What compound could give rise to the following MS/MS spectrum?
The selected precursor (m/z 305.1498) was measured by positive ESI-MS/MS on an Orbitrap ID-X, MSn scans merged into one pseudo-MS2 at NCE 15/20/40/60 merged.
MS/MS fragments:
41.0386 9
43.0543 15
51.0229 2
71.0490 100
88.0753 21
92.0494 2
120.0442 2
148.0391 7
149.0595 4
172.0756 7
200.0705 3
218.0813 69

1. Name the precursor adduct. [M+H]+
2. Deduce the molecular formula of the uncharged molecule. C16H20N2O4
3. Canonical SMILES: O=C(Nc1ccccc1C(=O)N1CCOCC1)C1CCCO1
